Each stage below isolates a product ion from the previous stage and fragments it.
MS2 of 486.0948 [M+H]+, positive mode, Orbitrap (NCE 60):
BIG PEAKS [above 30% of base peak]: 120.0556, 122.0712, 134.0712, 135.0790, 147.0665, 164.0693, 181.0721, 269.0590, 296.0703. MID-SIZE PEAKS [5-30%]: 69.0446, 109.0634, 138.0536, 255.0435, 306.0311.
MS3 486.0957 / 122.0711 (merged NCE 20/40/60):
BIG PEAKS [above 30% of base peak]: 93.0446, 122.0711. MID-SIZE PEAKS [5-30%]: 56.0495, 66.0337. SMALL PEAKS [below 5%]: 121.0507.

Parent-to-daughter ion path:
C20H18Cl2N9O2+, minus C14H10Cl2N6O2 gives C6H8N3+
Q: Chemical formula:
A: C20H17Cl2N9O2
Q: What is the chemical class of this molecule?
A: Diazines / Pyrimidines and pyrimidine derivatives
Q: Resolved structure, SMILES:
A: Nc1nc(NCCNc2ncc(-n3ccnc3)c(-c3ccc(Cl)cc3Cl)n2)ccc1[N+](=O)[O-]
